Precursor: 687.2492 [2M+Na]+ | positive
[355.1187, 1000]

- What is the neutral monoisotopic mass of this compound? 332.1292
- Neutral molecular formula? C18H21ClN2O2
- MS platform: Bruker timsTOF Pro 2
- Which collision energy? 20/40/60 eV combined
- Collision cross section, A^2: 259.8
